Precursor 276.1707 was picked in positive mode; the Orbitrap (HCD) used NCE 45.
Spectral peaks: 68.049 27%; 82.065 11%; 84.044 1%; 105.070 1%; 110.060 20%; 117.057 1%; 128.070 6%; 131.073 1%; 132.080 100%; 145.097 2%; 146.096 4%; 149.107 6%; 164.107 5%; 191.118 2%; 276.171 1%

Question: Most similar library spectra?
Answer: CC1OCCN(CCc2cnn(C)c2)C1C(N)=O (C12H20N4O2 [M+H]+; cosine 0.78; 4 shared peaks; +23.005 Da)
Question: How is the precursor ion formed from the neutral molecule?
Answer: [M+H]+
Question: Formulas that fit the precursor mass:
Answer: C15H21N3O2 (+0.2 ppm), C8H21N9S (-2.3 ppm), C10H22ClN7 (+3.3 ppm), C10H21F4N3O (+4.9 ppm); 5 CHNOPSFCl formulas within 5 ppm
Question: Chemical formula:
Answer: C15H21N3O2
Question: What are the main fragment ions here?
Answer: 149.107 C9H13N2+; 132.080 C9H10N+; 128.070 C6H10NO2+; 110.060 C6H8NO+; 82.065 C5H8N+; 68.049 C4H6N+
Question: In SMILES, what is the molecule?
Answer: c1(CNC(=O)CC2CNCC2O)cncc2c1CCC2
